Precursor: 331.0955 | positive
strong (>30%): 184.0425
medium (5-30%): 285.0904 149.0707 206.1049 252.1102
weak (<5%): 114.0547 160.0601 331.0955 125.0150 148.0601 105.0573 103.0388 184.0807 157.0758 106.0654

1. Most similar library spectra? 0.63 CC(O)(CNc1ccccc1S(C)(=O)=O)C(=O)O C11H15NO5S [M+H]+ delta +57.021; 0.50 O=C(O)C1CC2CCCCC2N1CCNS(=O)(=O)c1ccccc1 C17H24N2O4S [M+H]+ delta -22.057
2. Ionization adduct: [M+H]+
3. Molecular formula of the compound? C13H18N2O6S
4. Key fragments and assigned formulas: 285.0904 C12H17N2O4S+, 252.1102 C12H16N2O4+, 206.1049 C11H14N2O2+, 184.0425 C8H10NO2S+, 160.0601 C6H10NO4+, 149.0707 C8H9N2O+, 114.0547 C5H8NO2+
5. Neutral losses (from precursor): CH2O2 (formic acid (or H2O + CO)) to 285.0904
6. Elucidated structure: COC(C)(C(=O)O)C(=O)NCc1ccccc1NS(C)(=O)=O
7. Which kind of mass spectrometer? Orbitrap ID-X
8. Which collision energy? NCE 20
